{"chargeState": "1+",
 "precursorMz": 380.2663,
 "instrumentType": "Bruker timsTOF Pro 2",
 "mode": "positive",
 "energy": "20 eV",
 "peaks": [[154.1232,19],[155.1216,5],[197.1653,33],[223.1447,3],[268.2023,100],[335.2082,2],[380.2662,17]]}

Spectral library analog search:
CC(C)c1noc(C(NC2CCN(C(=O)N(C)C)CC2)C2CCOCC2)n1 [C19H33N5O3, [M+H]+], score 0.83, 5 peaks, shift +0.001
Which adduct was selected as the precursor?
[M+H]+
Predicted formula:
C19H33N5O3
Interpreted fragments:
268.2023 C14H26N3O2+, 223.1447 C12H19N2O2+, 197.1653 C11H21N2O+, 154.1232 C9H16NO+
Any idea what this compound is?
N-ethyl-4-{[(oxan-4-yl)[3-(propan-2-yl)-1,2,4-oxadiazol-5-yl]methyl]amino}piperidine-1-carboxamide
Tentative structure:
CCNC(=O)N1CCC(NC(c2nc(C(C)C)no2)C2CCOCC2)CC1
